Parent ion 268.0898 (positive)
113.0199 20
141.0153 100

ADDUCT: [M+H]+
CANDIDATE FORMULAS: C12H11F2N3O2 (+2.2 ppm), C9H15ClF5N (+4.5 ppm), C12H14FN3OS (-6.1 ppm), C14H18ClNS (-8.7 ppm); 19 CHNOPSFCl formulas within 10 ppm
FORMULA: C12H11F2N3O2
SMILES: N(C(=O)c1ccc(F)cc1F)C(C)c1nc(C)no1
INSTRUMENT: Bruker timsTOF Pro 2
COLLISION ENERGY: 40 eV
CCS: 154.0
